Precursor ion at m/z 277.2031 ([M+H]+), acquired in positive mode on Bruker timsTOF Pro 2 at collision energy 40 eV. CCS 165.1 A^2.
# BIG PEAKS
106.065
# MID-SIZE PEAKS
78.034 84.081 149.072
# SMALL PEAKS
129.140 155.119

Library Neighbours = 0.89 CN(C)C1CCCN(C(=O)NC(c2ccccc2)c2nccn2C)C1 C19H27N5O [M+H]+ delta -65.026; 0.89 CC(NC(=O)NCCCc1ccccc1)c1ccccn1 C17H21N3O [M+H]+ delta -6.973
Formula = C15H24N4O
Smiles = n1ccccc1C(C)NC(=O)N1CCCC(N(C)C)C1
